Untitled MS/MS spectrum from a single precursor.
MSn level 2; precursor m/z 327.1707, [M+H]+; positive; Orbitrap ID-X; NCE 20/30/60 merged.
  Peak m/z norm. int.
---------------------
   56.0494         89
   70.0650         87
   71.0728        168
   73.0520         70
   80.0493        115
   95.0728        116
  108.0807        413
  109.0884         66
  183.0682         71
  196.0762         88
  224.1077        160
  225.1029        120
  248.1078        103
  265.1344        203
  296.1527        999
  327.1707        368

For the [M+H]+ case the neutral comes to 327.1707 - 1.0073 = 326.1634 Da.
Formula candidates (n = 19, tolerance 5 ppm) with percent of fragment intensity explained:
C10H24FN6O3P +0.8 ppm, 98%
C19H22N2O3 +1.2 ppm, 96%
C9H20F2N8O3 +2.4 ppm, 94%
C13H23N6O2P +4.3 ppm, 97%
Candidate C19H22N2O3 preferred (+1.2 ppm, RDBE 10); candidates such as C10H24FN6O3P achieve the same coverage only with more heteroatom kinds.
Peak-by-peak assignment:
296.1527 C18H20N2O2+, loss of CH3O
265.1344 C17H17N2O+, loss of C2H6O2
224.1077 C15H14NO+, loss of C4H9NO2
108.0807 C7H10N+, loss of C12H13NO3
95.0728 C6H9N+, loss of C13H14NO3
80.0493 C5H6N+, loss of C14H17NO3
71.0728 C4H9N+, loss of C15H14NO3
Substructures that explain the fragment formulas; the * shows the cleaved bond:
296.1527 *N1C(=O)C2(CC3N=C(CC)C4CC2OCC34)c2ccccc21
The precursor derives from Humantenmine (C19H22N2O3), SMILES CCC1=NC2CC3(C(=O)N(OC)c4ccccc43)C3CC1C2CO3.
Based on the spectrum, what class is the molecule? Indoles and derivatives
Name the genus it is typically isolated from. Gelsemium
